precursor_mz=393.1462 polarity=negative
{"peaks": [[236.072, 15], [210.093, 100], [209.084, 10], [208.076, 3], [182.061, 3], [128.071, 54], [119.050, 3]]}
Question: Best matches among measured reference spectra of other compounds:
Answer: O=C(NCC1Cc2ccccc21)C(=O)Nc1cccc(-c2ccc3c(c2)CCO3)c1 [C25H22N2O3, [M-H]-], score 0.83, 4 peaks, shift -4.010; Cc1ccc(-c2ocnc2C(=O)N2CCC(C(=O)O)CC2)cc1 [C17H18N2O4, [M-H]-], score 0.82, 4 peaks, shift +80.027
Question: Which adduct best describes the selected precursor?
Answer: [M-H]-
Question: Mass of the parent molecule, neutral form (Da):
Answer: 394.1529
Question: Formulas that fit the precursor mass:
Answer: C15H28ClN4O4P (-0.5 ppm), C22H22N2O5 (+1.5 ppm), C12H20F2N8O5 (+2.5 ppm), C17H28FO7P (-5.6 ppm); 138 CHNOPSFCl formulas within 10 ppm
Question: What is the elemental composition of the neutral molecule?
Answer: C22H22N2O5
Question: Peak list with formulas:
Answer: 236.072 C15H10NO2-, 210.093 C14H12NO-, 128.071 C6H10NO2-, 119.050 C8H7O-
Question: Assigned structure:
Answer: O=C(Nc1cccc(-c2ccc3c(c2)CCO3)c1)C(=O)N1CCC(C(=O)O)CC1
Question: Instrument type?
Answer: Bruker timsTOF Pro 2
Question: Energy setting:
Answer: 60 eV
Question: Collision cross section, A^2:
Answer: 197.8
